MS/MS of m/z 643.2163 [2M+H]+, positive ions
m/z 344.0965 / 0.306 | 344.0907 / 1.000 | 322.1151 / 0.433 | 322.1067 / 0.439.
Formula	C14H13F2N5O2
Instrument	Bruker timsTOF Pro 2
Collision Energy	20 eV
Ccs	233.7
